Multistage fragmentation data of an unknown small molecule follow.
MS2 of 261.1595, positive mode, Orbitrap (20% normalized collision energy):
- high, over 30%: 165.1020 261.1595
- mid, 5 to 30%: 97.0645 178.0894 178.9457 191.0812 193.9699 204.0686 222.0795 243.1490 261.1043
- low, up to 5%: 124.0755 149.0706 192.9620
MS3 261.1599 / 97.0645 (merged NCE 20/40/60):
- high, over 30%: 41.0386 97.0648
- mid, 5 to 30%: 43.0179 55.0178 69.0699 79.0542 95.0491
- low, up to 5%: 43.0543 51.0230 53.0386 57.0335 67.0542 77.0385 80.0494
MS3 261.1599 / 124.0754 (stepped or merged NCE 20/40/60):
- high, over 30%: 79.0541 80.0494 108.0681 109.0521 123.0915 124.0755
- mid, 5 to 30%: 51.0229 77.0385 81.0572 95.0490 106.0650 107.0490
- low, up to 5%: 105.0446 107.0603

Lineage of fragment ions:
C15H21N2O2+, minus C9H12N2O gives C6H9O+
Question: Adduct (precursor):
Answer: [M+H]+
Question: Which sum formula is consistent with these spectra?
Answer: C15H20N2O2
Question: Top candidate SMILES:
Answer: CC(=O)Nc1cccc(NC(=O)C2CC2(C)C)c1C
